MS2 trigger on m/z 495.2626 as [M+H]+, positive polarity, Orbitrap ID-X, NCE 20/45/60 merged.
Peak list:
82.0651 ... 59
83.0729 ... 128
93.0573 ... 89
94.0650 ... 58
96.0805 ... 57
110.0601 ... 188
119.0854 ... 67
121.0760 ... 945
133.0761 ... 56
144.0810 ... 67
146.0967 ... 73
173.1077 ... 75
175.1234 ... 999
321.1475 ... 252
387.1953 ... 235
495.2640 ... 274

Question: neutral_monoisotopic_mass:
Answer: 494.2543
Question: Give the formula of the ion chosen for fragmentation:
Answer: C28H31N8O+
Question: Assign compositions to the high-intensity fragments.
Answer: 387.1953 C22H23N6O+, 321.1475 C17H17N6O+, 175.1234 C11H15N2+, 173.1077 C11H13N2+, 146.0967 C10H12N+, 121.0760 C7H9N2+, 93.0573 C6H7N+, 83.0729 C5H9N+
Question: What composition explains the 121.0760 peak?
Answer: C7H9N2+
Question: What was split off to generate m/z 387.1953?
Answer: C6H8N2
Question: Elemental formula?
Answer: C28H30N8O
Question: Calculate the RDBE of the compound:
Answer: 18
Question: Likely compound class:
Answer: Indoles
Question: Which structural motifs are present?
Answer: tertiary amine, aniline nitrogen, benzene ring, pyridine, indole, piperidine, morpholine
Question: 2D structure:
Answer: c1cncc(CN2CCC(n3ncc4c(N5CCOCC5)nc(-c5ccc6[nH]ccc6c5)nc43)CC2)c1
